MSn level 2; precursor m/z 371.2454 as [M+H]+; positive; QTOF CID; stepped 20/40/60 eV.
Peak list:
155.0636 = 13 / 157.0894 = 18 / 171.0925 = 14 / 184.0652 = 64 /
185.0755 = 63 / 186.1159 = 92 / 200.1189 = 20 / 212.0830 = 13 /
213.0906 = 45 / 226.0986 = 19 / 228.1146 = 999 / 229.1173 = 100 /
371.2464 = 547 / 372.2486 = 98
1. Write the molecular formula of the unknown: C21H30N4O2
2. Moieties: urea; benzene ring; pyridine; morpholine
3. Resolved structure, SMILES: CC(C)CC1COCCN1C(=O)NCc1cc(N(C)C)nc2ccccc12
